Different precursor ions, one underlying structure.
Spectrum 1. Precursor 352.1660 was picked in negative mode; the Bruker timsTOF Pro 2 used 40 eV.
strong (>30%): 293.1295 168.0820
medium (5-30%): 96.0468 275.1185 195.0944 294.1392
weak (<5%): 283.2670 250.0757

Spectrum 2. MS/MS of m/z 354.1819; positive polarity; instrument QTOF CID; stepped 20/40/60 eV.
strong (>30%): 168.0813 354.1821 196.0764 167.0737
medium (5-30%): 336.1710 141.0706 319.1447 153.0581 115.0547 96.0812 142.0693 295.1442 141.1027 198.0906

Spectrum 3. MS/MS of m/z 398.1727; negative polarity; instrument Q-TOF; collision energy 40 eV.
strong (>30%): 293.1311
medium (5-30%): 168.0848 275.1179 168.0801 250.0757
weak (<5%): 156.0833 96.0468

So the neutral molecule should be 353.1733 from 352.1660 as [M-H]-, 353.1746 from 354.1819 as [M+H]+, 353.1745 from 398.1727 as [M+HCOO]-.
FORMULA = C20H23N3O3
FRAGMENTS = from the [M+H]+ precursor, 336.1710 C20H22N3O2+; 319.1447 C20H19N2O2+; 196.0764 C13H10NO+; 168.0813 C12H10N+; 167.0737 C12H9N+
SMILES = Cc1cccc(-c2cncc(C(=O)N3CCCC(O)(CC(N)=O)C3)c2)c1
